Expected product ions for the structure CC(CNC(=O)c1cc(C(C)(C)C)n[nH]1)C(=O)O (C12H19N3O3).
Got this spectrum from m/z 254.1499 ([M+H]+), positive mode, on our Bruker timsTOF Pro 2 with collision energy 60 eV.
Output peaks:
{"data": {"151.087": 1000, "108.068": 428, "136.064": 381, "95.024": 201, "80.050": 107, "107.061": 78, "81.058": 50, "93.045": 22}}
